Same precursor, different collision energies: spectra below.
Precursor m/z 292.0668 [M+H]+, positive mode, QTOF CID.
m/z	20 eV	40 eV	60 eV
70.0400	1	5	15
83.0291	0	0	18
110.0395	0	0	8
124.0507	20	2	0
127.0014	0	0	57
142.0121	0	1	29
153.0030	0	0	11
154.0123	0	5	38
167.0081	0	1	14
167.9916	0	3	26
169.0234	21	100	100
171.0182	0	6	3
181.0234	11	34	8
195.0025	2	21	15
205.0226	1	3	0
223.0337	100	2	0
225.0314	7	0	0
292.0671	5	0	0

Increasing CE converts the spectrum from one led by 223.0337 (C10H8FN2OS+) to one led by 169.0234 (C7H6FN2S+).
Question: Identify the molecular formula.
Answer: C12H10FN5OS
Question: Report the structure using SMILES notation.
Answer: c1cc(F)cc2sc(NC(=O)CCn3cncn3)nc12
